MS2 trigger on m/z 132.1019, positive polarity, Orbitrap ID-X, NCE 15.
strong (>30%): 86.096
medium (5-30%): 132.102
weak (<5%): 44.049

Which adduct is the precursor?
[M+H]+
Candidate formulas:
C6H13NO2 (0.0 ppm)
Determine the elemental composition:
C6H13NO2
Precursor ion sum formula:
C6H14NO2+
Major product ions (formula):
86.096 C5H12N+
What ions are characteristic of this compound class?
86.096 = leucine/isoleucine immonium
Is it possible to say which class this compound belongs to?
Organic acids and derivatives > Carboxylic acids and derivatives > Amino acids, peptides, and analogues
Report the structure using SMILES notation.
C(=O)(O)C(N)CC(C)C
Organism(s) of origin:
Caenorhabditis elegans, Homo sapiens and 17 more
